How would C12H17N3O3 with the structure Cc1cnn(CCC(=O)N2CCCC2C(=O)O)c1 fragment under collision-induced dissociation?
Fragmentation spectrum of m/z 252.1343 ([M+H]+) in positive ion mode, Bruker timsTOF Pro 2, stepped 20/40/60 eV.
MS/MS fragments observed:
M/Z | rel. int. | Ion
70.066 | 20 | C4H8N+
83.061 | 50 | C4H7N2+
95.061 | 2 | C5H7N2+
114.055 | 6 | C5H8NO2+
116.071 | 8 | C5H10NO2+
124.076 | 59 | C7H10NO+
137.072 | 100 | C7H9N2O+
152.072 | 7 | C8H10NO2+
155.082 | 3 | 
170.082 | 61 | C8H12NO3+
252.135 | 14 | C12H18N3O3+
CCS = 154.8
